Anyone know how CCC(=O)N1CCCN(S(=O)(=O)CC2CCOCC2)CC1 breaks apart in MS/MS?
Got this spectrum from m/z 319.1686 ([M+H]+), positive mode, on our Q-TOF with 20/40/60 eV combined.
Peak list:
over 30%	263.143 [C11H23N2O3S+],319.169 [C14H27N2O4S+]
5 to 30%	81.070 [C6H9+],163.043 [C6H11O3S+]
up to 5%	79.055 [C6H7+],101.108 [C5H13N2+]
Ion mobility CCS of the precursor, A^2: 173.5
